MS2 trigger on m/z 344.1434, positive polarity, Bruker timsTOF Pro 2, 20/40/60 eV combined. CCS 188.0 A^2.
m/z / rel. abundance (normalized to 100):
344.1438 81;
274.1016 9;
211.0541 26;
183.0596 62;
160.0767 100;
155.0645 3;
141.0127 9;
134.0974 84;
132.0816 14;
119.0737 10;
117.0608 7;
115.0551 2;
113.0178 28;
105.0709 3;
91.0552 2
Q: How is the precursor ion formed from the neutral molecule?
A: [M+H]+
Q: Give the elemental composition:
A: C18H21N3O2S
Q: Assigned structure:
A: Cc1cccc2c1N(C(=O)Cc1csc(NC(=O)C(C)C)n1)CC2
